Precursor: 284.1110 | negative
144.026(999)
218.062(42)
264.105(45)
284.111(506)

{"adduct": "[M-H]-", "neutral_mass": "285.1176", "candidate_formulas": "C14H17F2NO3 (+2.2 ppm), C9H21ClFN5S (-2.6 ppm), C11H24ClNO3S (+6.1 ppm), C17H16FNO2 (+6.2 ppm), C8H20ClN5O4 (-7.4 ppm); 24 CHNOPSFCl formulas within 10 ppm", "formula": "C14H17F2NO3", "smiles": "CCOC1CC(CC(=O)Nc2c(O)cc(F)cc2F)C1", "instrument": "Bruker timsTOF Pro 2", "collision_energy": "20 eV", "ccs": "166.2"}
